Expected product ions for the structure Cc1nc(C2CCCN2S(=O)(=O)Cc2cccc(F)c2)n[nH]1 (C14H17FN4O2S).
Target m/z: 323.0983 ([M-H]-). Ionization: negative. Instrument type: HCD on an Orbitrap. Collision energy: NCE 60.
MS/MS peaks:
{"peak_list": [[41.0140, 5], [63.9618, 4], [64.9697, 2], [78.9727, 20], [82.0405, 19], [95.0296, 4], [109.0452, 7], [121.0639, 4], [122.0717, 100], [123.0669, 3], [134.0716, 5], [151.0981, 98], [188.0178, 5]]}
